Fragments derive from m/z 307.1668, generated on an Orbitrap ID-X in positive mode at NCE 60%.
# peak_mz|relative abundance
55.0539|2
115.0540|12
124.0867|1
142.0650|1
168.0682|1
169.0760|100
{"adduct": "[M+H]+", "formula": "C17H18N6", "smiles": "c1ncc(-c2ccc(CN3CC(Cn4cncn4)C3)cc2)cn1"}
